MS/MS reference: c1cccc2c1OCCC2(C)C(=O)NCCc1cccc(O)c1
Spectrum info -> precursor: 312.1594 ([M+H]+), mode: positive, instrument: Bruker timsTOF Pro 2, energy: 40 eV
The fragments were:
strong (>30%): 91.0545 147.0811
medium (5-30%): 119.0862 121.0654
weak (<5%): 103.0548 107.0498 129.0705 132.0576
CCS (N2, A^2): 171.3
